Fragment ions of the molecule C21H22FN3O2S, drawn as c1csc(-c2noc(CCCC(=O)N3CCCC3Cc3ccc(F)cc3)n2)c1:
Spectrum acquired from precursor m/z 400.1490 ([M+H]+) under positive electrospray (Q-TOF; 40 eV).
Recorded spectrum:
- high, >30%: 109.0453 [C7H6F+],163.0923 [C11H12F+],167.0278 [C7H7N2OS+],180.1183 [C11H15FN+],248.1452 [C15H19FNO+]
- mid, 5-30%: 86.0607 [C4H8NO+],98.0605 [C5H8NO+],114.0555,135.0610 [C9H8F+],139.0329 [C6H7N2S+],193.0434 [C9H9N2OS+]
Collision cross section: 189.8
